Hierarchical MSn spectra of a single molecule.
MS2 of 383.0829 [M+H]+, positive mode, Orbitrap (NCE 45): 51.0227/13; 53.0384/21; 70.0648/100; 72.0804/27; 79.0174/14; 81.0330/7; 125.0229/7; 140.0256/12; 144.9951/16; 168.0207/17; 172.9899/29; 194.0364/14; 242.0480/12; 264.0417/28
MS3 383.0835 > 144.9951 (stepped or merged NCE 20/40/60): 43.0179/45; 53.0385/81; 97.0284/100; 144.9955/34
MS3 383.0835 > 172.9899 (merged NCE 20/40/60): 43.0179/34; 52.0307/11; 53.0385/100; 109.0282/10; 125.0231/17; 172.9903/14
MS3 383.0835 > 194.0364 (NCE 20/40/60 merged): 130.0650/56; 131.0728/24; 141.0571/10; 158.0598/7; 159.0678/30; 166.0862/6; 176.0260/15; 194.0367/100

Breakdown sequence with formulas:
C17H20ClN2O4S+ -(C12H15ClN2O)-> C5H5O3S+
- Composition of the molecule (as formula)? C17H19ClN2O4S
- Propose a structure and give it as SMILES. c1cc(C)c(NC(=O)c2cc(S(=O)(=O)N3CCCC3)c(C)o2)cc1Cl
